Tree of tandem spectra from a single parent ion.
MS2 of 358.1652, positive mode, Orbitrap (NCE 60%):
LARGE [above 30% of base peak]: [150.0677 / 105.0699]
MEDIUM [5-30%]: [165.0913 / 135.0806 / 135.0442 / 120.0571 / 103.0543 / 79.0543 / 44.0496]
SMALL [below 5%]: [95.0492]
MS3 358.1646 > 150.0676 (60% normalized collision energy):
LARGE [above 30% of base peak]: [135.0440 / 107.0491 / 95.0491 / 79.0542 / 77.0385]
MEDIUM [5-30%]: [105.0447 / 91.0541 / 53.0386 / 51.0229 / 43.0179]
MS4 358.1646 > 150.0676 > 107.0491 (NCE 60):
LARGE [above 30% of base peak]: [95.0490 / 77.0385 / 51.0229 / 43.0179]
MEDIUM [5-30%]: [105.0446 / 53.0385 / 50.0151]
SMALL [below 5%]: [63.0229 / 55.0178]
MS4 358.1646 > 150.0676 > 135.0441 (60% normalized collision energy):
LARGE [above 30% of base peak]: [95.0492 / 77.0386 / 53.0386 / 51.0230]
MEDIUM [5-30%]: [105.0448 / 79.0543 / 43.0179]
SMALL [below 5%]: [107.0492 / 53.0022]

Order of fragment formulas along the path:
C20H24NO5+ -(C11H14NO3)-> C9H10O2+ -(C2H3O)-> C7H7O+
C20H24NO5+ -(C11H14NO3)-> C9H10O2+ -(CH3)-> C8H7O2+
{"adduct": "[M+H]+", "formula": "C20H23NO5", "smiles": "c1c(OC)ccc(OC)c1C(C)NC(=O)CCc1ccc(C(=O)O)cc1"}
